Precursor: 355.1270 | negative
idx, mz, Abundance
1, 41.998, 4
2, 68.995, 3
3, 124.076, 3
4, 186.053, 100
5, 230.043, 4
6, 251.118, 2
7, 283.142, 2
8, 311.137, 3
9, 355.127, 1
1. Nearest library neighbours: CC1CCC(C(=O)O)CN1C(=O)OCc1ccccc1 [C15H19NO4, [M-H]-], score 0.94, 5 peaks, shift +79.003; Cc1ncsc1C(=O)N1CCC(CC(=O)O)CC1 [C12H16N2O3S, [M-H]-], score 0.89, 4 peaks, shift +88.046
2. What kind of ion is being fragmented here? [M-H]-
3. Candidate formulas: C17H19F3N2O3 (-1.4 ppm), C19H23ClF2O2 (-3.3 ppm), C15H19ClF2N6 (+4.2 ppm), C17H25ClN2O2S (+4.9 ppm); 43 CHNOPSFCl formulas within 5 ppm
4. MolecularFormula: C17H19F3N2O3
5. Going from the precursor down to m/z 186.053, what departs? C8H11NO3
6. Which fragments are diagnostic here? 41.998 = cyanate
7. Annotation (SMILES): O=C(O)CC1CCCN(C(=O)c2cc(C3CC3)nc(C(F)(F)F)c2)C1
8. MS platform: Orbitrap ID-X
9. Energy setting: 45% (normalized)
